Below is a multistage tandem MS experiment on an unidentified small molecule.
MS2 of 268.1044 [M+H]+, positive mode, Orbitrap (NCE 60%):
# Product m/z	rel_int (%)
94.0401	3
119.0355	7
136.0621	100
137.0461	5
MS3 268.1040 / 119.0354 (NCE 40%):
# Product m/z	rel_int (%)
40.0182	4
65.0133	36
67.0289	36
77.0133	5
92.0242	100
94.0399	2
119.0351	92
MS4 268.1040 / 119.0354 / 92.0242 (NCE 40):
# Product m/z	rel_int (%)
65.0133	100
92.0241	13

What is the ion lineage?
C10H14N5O4+, minus C5H11NO4 gives C5H3N4+, minus CHN gives C4H2N3+
Q: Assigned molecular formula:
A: C10H13N5O4
Q: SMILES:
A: Nc1ncnc2c1ncn2C1OC(CO)C(O)C1O
